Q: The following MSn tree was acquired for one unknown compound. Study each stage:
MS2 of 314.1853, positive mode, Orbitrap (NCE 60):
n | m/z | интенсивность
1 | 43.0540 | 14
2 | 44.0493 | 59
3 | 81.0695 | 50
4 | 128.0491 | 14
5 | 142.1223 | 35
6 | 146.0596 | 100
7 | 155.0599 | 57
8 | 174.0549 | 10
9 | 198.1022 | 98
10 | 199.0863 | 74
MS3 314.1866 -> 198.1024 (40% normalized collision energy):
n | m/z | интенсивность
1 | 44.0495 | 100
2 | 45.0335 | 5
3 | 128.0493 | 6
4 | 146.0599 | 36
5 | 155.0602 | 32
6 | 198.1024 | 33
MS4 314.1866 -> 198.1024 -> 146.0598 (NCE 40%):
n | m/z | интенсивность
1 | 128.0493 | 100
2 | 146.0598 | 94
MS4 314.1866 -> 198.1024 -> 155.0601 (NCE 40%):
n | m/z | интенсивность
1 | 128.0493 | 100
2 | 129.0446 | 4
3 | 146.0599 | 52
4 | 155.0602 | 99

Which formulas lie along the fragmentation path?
C18H24N3O2+ -(C6H12O2)-> C12H12N3+ -(C2H5N)-> C10H7N2+
How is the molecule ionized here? [M+H]+. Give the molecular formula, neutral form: C18H23N3O2. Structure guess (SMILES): C(=O)(NCCNC(=O)CCC(C)C)c1ccc2ccccc2n1.
